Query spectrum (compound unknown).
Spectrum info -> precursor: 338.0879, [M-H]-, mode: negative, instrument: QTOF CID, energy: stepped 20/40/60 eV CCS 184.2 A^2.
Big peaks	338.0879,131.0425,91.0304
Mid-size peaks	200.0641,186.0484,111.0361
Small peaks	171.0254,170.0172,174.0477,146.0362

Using [M-H]-, the arithmetic 338.0879 + 1.0073 gives 339.0952 Da for M.
Of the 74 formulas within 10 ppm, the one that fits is C16H16ClF2N3O (+0.5 ppm, RDBE 9).
Can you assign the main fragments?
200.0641 C8H8F2N3O-, loss of C8H7Cl
186.0484 C7H6F2N3O-, loss of C9H9Cl
131.0425 C5H5F2N2-, loss of C11H10ClNO
111.0361 C5H4FN2-, loss of C11H11ClFNO
91.0304 C5H3N2-, loss of C11H12ClF2NO
Suggested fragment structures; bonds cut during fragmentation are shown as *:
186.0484 *C(*)NC(=O)c1cn(C)nc1C(F)F
131.0425 *c1cn(C)nc1C(F)F
Correct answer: Cn1cc(C(=O)NC2CC(c3ccccc3Cl)C2)c(C(F)F)n1 with formula C16H16ClF2N3O
